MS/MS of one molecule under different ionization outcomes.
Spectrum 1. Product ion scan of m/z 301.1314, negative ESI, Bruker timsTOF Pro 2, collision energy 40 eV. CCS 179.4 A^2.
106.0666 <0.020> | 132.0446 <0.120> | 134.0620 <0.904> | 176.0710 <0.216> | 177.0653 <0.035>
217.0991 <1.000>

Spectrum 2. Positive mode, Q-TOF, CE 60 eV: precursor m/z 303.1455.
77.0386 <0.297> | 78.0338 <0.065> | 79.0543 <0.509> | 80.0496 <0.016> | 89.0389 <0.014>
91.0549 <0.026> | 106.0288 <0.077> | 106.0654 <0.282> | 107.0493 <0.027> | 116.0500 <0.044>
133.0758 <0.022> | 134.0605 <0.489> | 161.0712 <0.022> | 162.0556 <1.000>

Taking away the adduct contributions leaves 302.1387 from 301.1314 as [M-H]-, 302.1382 from 303.1455 as [M+H]+.
Deduce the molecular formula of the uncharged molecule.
C15H18N4O3
Interpreted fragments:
from the [M-H]- precursor, 217.0991 C12H13N2O2-, 176.0710 C10H10NO2-, 134.0620 C8H8NO-, 132.0446 C8H6NO-
Which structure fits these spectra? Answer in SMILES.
Cc1noc(C(C)(C)NC(=O)c2cc3c([nH]c2=O)CCC3)n1
